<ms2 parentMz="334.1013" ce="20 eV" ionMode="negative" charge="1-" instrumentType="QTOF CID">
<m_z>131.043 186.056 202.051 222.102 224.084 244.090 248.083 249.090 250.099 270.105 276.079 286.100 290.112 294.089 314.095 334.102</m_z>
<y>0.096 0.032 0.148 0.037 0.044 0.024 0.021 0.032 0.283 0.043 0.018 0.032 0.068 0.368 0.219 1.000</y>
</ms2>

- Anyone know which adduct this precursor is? [M-H]-
- Formula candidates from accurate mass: C16H15F2N3O3 (+1.3 ppm), C8H23Cl2N7OS (+7.1 ppm), C12H21ClF3NO4 (-7.6 ppm), C11H21F4N3S2 (-8.1 ppm), C14H23ClNO4P (+9.7 ppm); 70 CHNOPSFCl formulas within 10 ppm
- Formula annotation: C16H15F2N3O3
- Interpreted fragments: 314.095 C16H13FN3O3-, 294.089 C16H12N3O3-, 290.112 C15H14F2N3O-, 286.100 C15H13FN3O2-, 270.105 C15H13FN3O-, 222.102 C14H12N3-, 202.051 C11H8NO3-, 131.043 C5H5F2N2-
- Please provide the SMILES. Cn1ncc(C(=O)Nc2ccc(C3CC3C(=O)O)cc2)c1C(F)F
